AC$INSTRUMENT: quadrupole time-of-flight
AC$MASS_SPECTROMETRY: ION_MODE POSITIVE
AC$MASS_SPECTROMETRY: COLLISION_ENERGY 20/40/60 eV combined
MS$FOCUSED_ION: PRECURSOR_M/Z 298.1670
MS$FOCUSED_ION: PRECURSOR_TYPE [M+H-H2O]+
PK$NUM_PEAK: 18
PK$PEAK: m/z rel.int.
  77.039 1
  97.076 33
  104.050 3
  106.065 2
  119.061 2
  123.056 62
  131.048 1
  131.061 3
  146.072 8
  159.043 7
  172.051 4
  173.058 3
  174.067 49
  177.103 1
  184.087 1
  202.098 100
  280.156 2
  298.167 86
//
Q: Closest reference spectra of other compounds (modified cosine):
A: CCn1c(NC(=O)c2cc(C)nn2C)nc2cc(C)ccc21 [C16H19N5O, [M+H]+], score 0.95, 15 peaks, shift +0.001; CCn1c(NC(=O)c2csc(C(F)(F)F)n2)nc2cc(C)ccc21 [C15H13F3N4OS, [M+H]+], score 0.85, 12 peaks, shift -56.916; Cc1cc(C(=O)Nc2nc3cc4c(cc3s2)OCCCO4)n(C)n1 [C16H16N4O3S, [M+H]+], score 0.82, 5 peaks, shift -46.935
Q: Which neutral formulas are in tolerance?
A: C16H21N5O2 (+2.4 ppm), C11H27FN3O4P (-6.5 ppm), C9H26N5O5P (+9.9 ppm); 24 CHNOPSFCl formulas within 10 ppm
Q: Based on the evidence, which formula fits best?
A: C16H21N5O2
Q: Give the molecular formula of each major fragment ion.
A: 202.098 C11H12N3O+, 174.067 C9H8N3O+, 173.058 C9H7N3O+, 172.051 C9H6N3O+, 159.043 C8H5N3O+, 146.072 C8H8N3+, 123.056 C6H7N2O+, 97.076 C5H9N2+
Q: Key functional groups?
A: amide; imidazole; pyrimidine
Q: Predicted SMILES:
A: c1(C2OCCC2NC(=O)c2cc(C)nc(C)n2)nccn1CC
